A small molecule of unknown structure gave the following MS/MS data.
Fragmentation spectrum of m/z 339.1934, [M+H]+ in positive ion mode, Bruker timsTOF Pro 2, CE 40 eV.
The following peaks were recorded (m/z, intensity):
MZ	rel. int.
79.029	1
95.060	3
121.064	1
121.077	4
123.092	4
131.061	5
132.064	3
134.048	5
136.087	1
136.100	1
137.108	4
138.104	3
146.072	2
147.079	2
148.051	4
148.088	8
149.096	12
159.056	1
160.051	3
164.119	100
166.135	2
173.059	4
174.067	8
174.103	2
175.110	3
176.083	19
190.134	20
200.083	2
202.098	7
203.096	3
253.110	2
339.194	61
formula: C18H22N6O
smiles: CC(C)c1nccc(N2CCN(c3cccc4[nH]c(=O)[nH]c34)CC2)n1
name: 4-{4-[2-(propan-2-yl)pyrimidin-4-yl]piperazin-1-yl}-2,3-dihydro-1H-1,3-benzodiazol-2-one
